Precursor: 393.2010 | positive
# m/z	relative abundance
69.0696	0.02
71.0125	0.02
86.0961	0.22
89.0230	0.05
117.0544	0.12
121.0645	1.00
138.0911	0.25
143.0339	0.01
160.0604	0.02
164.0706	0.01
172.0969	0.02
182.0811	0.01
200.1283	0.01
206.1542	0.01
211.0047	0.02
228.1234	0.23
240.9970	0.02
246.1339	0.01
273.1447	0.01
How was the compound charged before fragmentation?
[M+H]+
Proposed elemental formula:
C20H28N2O6
Do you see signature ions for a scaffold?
86.0961 = leucine/isoleucine immonium
Annotation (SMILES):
CCOC(=O)C1OC1C(=O)NC(CC(C)C)C(=O)NCCc1ccc(O)cc1
Molecule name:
JPM-OEt
Instrument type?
Orbitrap ID-X
CE:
30% (normalized)
